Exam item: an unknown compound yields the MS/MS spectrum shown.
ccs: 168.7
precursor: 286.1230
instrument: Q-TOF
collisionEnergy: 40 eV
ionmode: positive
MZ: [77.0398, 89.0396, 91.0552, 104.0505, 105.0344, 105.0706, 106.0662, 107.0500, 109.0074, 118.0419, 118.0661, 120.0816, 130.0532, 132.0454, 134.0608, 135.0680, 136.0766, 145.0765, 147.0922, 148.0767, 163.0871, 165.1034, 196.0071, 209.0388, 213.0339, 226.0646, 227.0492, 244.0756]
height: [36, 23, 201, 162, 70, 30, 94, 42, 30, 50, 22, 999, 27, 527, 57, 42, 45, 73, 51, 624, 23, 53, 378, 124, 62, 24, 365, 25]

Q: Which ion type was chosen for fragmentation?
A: [M+H]+
Q: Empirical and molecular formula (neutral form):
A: C12H19N3O3S
Q: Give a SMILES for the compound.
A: C(C)(C)N(C)C(=O)c1ccc(CNS(N)(=O)=O)cc1
